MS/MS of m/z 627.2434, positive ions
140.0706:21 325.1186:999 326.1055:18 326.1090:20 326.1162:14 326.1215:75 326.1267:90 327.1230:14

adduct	[2M+Na]+
formula	C16H18N2O4
precursor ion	C32H36N4NaO8+
rdbe	9
name	2-methyl-1,3-dioxo-N-[2-(oxolan-2-yl)ethyl]-2,3-dihydro-1H-isoindole-5-carboxamide
smiles	c12ccc(C(=O)NCCC3CCCO3)cc1C(=O)N(C)C2=O
instrument	Bruker timsTOF Pro 2
collision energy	40 eV
ccs	232.3
